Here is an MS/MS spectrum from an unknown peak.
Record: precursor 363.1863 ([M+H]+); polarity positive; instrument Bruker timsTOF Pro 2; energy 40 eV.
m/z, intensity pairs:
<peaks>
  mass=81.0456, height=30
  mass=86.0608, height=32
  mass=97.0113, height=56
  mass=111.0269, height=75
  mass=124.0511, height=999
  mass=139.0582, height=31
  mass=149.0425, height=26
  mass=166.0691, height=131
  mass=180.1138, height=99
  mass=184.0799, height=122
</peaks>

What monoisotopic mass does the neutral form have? 362.1776
Formula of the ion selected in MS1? C18H27N4O2S+
Assign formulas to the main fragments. 184.0799 C9H14NOS+, 166.0691 C9H12NS+, 124.0511 C5H6N3O+
Q: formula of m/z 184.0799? C9H14NOS+
Lost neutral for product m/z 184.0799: C9H13N3O
Proposed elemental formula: C18H26N4O2S
IHD? 8
Moieties: urea, morpholine, thiophene, pyrazole
SMILES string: CCC(C)n1ncc(NC(=O)N2CC(C)OC(c3ccsc3)C2)c1C
